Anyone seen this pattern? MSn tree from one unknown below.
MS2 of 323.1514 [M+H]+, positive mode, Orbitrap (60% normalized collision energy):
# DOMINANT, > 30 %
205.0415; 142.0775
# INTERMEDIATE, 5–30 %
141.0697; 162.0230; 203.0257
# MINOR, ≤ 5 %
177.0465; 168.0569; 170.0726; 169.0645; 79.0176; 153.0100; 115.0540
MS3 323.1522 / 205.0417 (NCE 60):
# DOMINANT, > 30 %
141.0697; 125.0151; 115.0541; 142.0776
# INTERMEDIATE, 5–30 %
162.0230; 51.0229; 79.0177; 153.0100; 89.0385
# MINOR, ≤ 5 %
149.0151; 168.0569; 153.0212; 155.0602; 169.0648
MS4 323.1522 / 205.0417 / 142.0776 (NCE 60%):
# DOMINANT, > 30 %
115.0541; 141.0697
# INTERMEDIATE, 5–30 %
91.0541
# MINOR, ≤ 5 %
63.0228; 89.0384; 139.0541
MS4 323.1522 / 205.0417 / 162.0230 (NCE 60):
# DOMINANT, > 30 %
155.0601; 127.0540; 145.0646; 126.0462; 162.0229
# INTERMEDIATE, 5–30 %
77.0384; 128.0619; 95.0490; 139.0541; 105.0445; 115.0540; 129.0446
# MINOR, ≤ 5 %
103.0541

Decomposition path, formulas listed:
C17H24ClN2O2+, minus C5H14N2O gives C12H10ClO+, minus CClO gives C11H10+
C17H24ClN2O2+, minus C5H14N2O gives C12H10ClO+, minus C2H3O gives C10H7Cl+
- Chemical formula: C17H23ClN2O2
- Name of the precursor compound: 1-{[2-({[5-(3-chloro-2-methylphenyl)furan-2-yl]methyl}amino)ethyl]amino}propan-2-ol
- Which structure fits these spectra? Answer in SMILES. Cc1c(Cl)cccc1-c1ccc(CNCCNCC(C)O)o1
